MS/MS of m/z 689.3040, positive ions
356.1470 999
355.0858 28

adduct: [2M+Na]+
formula: C18H23NO5
fragments: 356.1470 C18H23NNaO5+
instrument: Bruker timsTOF Pro 2
collision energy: 40 eV
ccs: 251.6
